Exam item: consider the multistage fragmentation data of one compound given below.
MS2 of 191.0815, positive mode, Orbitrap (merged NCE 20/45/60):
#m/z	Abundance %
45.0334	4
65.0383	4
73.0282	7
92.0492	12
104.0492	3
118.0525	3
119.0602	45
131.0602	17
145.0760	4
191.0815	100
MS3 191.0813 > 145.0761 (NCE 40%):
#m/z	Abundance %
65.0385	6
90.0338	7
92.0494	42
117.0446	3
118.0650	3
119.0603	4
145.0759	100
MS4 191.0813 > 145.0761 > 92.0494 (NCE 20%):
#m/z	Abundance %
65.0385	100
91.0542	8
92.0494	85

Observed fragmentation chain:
C10H11N2O2+ -(CH2O2)-> C9H9N2+ -(C3H3N)-> C6H6N+
{"adduct": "[M+H]+", "formula": "C10H10N2O2", "smiles": "O=C(O)CCn1cnc2ccccc21"}
